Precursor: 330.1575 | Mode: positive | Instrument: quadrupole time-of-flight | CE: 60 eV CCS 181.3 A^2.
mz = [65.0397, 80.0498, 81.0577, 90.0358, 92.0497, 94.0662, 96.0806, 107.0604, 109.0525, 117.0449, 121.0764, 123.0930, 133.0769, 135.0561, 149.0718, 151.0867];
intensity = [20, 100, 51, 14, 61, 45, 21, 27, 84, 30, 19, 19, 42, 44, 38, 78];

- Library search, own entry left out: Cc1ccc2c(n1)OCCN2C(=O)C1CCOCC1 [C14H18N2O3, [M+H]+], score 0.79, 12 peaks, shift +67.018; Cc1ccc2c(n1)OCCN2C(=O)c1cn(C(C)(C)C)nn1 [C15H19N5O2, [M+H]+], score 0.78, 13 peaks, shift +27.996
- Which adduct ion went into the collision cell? [M+H]+
- Which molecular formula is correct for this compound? C16H19N5O3
- Report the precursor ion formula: C16H20N5O3+
- Contained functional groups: amide; pyridine
- Proposed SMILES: Cc1cnc2c(c1)N(C(=O)c1cn(CC3(C)COC3)nn1)CCO2
